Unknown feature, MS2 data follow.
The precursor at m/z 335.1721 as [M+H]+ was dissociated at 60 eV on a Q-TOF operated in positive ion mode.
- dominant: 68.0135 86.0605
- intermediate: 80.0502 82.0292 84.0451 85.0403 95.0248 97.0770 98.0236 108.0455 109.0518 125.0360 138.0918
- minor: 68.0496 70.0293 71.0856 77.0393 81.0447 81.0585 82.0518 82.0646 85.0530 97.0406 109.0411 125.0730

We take [M+H]+, so the intact neutral weighs 335.1721 - 1.0073 = 334.1648 Da.
Taking C16H22N4O4 from the 33 candidates at 10 ppm (+2.1 ppm error, RDBE 8).
Observed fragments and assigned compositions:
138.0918 C8H12NO+, loss of C8H11N3O3
108.0455 C6H6NO+, loss of C10H17N3O3
86.0605 C4H8NO+, loss of C12H15N3O3
85.0403 C3H5N2O+, loss of C13H18N2O3
84.0451 C4H6NO+, loss of C12H17N3O3
80.0502 C5H6N+, loss of C11H17N3O4
68.0135 C3H2NO+, loss of C13H21N3O3
Fragment-to-structure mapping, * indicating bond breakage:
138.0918 *c1cc(C(CC)CC)no1
86.0605 *C1COCCN1*
85.0403 *c1nnc(C)o1
84.0451 *C1COCCN1*
Output: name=3-(5-methyl-1,3,4-oxadiazol-2-yl)-4-[3-(pentan-3-yl)-1,2-oxazole-5-carbonyl]morpholine; formula=C16H22N4O4; smiles=CCC(CC)c1cc(C(=O)N2CCOCC2c2nnc(C)o2)on1
